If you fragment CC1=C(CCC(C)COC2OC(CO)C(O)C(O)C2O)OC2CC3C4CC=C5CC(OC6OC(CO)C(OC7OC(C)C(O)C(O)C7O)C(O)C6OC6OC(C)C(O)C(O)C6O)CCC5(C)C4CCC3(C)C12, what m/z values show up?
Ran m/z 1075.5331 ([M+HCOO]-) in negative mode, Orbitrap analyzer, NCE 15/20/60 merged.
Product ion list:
m_z=71.0134; h=100; ann=C3H3O2-
m_z=73.0291; h=42; ann=C3H5O2-
m_z=85.0291; h=69; ann=C4H5O2-
m_z=89.0237; h=67; ann=C3H5O3-
m_z=101.0240; h=76; ann=C4H5O3-
m_z=113.0241; h=42; ann=C5H5O3-
m_z=1029.5215; h=85; ann=C51H81O21-
